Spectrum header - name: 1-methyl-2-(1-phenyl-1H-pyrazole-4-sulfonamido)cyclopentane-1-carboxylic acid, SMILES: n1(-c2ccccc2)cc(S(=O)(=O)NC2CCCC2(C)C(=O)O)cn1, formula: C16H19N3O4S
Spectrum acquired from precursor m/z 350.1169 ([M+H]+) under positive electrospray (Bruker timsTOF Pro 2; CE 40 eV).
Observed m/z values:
{"peaks": [[207.0231, 100, "C9H7N2O2S+"], [104.0502, 58, "C7H6N+"], [115.0550, 49], [250.0288, 43], [144.0688, 33, "C9H8N2+"], [143.0613, 33, "C9H7N2+"], [145.0767, 17, "C9H9N2+"], [224.0494, 15, "C9H10N3O2S+"], [81.0706, 13, "C6H9+"], [159.0563, 8], [98.0972, 6, "C6H12N+"], [77.0390, 5, "C6H5+"]]}
